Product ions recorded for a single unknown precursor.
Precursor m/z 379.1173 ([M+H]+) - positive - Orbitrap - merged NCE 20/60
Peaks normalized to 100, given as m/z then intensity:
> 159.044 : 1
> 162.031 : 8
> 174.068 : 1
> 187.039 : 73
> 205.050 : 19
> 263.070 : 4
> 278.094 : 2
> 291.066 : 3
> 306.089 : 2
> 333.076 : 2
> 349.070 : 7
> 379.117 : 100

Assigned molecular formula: C22H18O6. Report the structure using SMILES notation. COc1cc2c(cc1-c1coc3c4c(ccc3c1=O)OC(C)(C)C=C4)OCO2. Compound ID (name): Jamaicin.
